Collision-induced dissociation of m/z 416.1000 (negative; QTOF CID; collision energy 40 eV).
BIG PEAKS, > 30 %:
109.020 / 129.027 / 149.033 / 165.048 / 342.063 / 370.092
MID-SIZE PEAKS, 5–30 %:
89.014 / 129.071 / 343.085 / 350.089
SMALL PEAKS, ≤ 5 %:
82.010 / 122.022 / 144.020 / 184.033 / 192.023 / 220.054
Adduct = [M+HCOO]-
Formula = C17H17ClF3N3O
Smiles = O=C(NCC1(c2ccc(Cl)cc2)CCC1)c1cnn(CC(F)(F)F)c1
Name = N-{[1-(4-chlorophenyl)cyclobutyl]methyl}-1-(2,2,2-trifluoroethyl)-1H-pyrazole-4-carboxamide
